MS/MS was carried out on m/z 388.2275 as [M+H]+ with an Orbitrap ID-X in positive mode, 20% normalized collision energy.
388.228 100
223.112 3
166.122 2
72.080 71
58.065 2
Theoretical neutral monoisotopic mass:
387.2198
Which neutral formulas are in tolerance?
C18H31ClFN5O (+0.3 ppm), C17H31FN5O2P (+0.7 ppm), C26H29NO2 (+1.0 ppm), C14H32F2N5O3P (-2.2 ppm), C16H30FN7OS (-3.7 ppm); 27 CHNOPSFCl formulas within 5 ppm
What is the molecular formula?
C26H29NO2
Assigned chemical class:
Phenylpropanoids and polyketides > Stilbenes
Anyone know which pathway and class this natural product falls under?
Shikimates and Phenylpropanoids > Flavonoids
What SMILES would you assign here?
CCC(=C(c1ccc(O)cc1)c1ccc(OCCN(C)C)cc1)c1ccccc1
Compound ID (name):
4-Hydroxytamoxifen
Which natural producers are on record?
Penicillium aurantiacobrunneum
